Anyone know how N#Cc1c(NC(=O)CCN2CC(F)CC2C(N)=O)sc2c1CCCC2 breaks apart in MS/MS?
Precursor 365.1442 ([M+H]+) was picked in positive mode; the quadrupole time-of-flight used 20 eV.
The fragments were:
88.0560   6.4 <C4H7FN+>
145.0780   72.4 <C6H10FN2O+>
283.0910   6.9
300.1172   5.6
320.1234   68.8 <C16H19FN3OS+>
365.1455   100.0 <C17H22FN4O2S+>
CCS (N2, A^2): 184.2
